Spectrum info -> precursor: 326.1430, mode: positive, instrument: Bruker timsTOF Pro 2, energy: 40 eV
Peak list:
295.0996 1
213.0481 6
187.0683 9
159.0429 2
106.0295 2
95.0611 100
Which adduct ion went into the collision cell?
[M+H]+
Determine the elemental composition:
C14H17F2N5O2
State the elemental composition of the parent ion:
C14H18F2N5O2+
Peak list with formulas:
213.0481 C9H7F2N2O2+
Please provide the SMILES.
CN(Cc1cnn(C)c1)C(=O)Nc1cccc(OCC(F)F)n1
